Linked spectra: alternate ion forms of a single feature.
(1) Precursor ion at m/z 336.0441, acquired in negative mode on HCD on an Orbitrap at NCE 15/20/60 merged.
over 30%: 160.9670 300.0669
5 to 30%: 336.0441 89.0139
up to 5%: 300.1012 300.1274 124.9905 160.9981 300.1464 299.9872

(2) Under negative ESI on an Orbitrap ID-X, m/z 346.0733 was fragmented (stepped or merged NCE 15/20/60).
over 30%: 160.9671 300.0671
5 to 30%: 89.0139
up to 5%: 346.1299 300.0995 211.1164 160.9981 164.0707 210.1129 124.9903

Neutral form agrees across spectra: 301.0747 from 336.0441 as [M+Cl]-, 301.0751 from 346.0733 as [M+HCOO]-.
Elemental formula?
C13H17Cl2N3O
Main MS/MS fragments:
from the [M+HCOO]- precursor, 300.0671 C13H16Cl2N3O-, 89.0139 C5HN2-
Tentative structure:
O=C(Nc1cc(Cl)nc(Cl)c1)NC1CCCCCC1
